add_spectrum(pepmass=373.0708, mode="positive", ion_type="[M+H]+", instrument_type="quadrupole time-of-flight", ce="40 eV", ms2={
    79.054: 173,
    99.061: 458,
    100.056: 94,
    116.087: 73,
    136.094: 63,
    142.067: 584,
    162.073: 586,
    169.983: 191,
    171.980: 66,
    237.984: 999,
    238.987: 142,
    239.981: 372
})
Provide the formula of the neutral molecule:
C15H15ClF2N4OS
Which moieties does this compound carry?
urea, benzene ring, aryl chloride
Assigned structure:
O=C(Nc1nc(-c2ccccc2Cl)ns1)N1CCCC(F)(F)CC1
